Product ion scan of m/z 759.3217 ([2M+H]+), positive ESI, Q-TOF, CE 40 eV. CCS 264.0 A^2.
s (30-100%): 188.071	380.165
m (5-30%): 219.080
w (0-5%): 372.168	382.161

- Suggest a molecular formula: C18H25N3O4S
- Identify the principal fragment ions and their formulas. 188.071 C11H10NO2+
- Substructures: amide; sulfonamide; benzene ring; indole; piperidine
- Proposed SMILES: CCOc1ccc2cc(C(=O)N3CCC(CNS(C)(=O)=O)CC3)[nH]c2c1
